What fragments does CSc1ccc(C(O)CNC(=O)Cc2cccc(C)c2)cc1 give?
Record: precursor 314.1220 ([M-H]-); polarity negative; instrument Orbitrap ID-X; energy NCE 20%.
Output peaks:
41.9980 ... 82 CNO-
105.0704 ... 16 C8H9-
123.0267 ... 9 C7H7S-
167.0159 ... 9
180.0481 ... 35 C9H10NOS-
190.0864 ... 85 C11H12NO2-
208.0428 ... 100 C10H10NO2S-
